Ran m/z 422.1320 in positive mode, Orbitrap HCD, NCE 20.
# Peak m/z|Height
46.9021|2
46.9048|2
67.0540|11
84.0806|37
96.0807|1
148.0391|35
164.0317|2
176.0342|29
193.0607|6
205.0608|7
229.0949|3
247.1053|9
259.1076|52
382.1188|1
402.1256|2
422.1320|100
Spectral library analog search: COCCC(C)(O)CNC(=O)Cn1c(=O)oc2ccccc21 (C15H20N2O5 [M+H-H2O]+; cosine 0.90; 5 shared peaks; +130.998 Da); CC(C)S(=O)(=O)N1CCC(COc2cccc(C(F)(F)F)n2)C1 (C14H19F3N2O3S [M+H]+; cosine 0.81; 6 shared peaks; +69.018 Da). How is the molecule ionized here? [M+H]+. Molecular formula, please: C20H18F3N3O4. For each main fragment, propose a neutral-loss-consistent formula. 259.1076 C14H15N2O3+; 247.1053 C11H14F3N2O+; 205.0608 C10H9N2O3+; 193.0607 C9H9N2O3+; 176.0342 C9H6NO3+; 148.0391 C8H6NO2+; 84.0806 C5H10N+; 67.0540 C5H7+. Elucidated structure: O(CC1CCN(C(=O)Cn2c(=O)oc3ccccc32)C1)c1cccc(C(F)(F)F)n1.
